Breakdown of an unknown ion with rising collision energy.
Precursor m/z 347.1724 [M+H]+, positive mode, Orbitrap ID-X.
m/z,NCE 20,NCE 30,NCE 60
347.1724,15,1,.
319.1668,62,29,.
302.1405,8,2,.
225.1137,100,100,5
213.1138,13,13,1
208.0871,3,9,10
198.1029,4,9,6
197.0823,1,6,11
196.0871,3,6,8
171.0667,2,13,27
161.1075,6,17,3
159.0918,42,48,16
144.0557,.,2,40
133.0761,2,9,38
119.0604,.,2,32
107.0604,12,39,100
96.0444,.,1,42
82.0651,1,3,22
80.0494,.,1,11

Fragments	161.1075 C10H13N2+, 159.0918 C10H11N2+, 133.0761 C8H9N2+, 119.0604 C7H7N2+, 107.0604 C6H7N2+, 82.0651 C5H8N+, 80.0494 C5H6N+
Formula	C18H18N8
Smiles	c1ccc(NCC2CCN(c3nc4ccccc4n4nnnc34)C2)nc1
